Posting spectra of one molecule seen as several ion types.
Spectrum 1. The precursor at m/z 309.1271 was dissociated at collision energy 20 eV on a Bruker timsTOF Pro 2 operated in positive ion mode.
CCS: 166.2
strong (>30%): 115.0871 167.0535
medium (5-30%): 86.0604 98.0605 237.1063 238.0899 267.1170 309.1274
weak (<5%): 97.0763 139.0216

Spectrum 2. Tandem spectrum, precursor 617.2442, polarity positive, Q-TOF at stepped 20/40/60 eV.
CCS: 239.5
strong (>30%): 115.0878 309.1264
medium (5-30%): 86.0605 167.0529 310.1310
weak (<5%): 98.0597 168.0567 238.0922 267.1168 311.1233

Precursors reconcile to 308.1198 from 309.1271 as [M+H]+, 308.1185 from 617.2442 as [2M+H]+.
Question: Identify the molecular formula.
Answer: C15H20N2O3S
Question: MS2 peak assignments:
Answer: from the [M+H]+ precursor, 237.1063 C12H17N2OS+, 167.0535 C9H11OS+, 115.0871 C5H11N2O+, 98.0605 C5H8NO+, 86.0604 C4H8NO+
Question: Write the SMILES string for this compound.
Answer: COc1ccc(SC(C)C(=O)N2CCNC(=O)CC2)cc1
